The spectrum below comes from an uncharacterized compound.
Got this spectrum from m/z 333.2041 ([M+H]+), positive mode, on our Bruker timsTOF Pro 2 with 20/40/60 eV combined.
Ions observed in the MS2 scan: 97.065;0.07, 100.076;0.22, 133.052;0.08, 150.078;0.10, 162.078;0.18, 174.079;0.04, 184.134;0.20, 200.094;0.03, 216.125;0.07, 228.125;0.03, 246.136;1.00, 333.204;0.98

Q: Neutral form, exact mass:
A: 332.1961
Q: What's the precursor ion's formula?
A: C16H25N6O2+
Q: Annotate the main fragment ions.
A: 246.136 C12H16N5O+, 184.134 C10H18NO2+, 162.078 C7H8N5+, 150.078 C6H8N5+, 100.076 C5H10NO+
Q: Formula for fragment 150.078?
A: C6H8N5+
Q: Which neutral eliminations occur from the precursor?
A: C4H9NO (morpholine) to 246.136
Q: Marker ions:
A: 100.076 = methylene-morpholinium
Q: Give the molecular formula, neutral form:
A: C16H24N6O2
Q: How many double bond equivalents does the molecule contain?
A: 8
Q: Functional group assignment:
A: tertiary amine; aniline nitrogen; morpholine; pyrazole; pyrimidine
Q: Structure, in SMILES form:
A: C(Nc1ncnc2c1cnn2C)C(C1CCOC1)N1CCOCC1
